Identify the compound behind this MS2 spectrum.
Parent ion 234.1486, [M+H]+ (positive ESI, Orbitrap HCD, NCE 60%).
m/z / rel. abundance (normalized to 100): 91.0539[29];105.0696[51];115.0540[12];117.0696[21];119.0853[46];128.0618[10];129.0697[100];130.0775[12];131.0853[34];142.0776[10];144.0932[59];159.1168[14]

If [M+H]+ is correct, the neutral compound is 234.1486 - 1.0073 = 233.1413 Da.
Entry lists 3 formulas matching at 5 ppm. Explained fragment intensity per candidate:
C14H19NO2 -1.1 ppm, 100%
C9H20ClN5 +2.6 ppm, 0%
C7H19N7S -4.0 ppm, 0%
C14H19NO2 accounts for m/z 129.0697 as C10H9+, something the runner-up C9H20ClN5 cannot do.
Highest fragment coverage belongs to C14H19NO2, which deviates by -1.1 ppm and has RDBE 6.
Product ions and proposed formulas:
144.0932 C11H12+, loss of C3H8NO2
131.0853 C10H11+, loss of C4H9NO2
129.0697 C10H9+, loss of C4H11NO2
119.0853 C9H11+, loss of C5H9NO2
117.0696 C9H9+, loss of C5H11NO2
105.0696 C8H9+, loss of C6H11NO2
91.0539 C7H7+, loss of C7H13NO2; benzyl/tropylium
Fragments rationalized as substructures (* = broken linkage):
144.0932 *CCC(*)c1cccc(C)c1C
131.0853 *CC(*)c1cccc(C)c1C
129.0697 *CC(*)c1cccc(C)c1C
119.0853 *C(*)c1cccc(C)c1C
Verdict: Cc1cccc(C2CCCN2CC(=O)O)c1C (formula C14H19NO2).
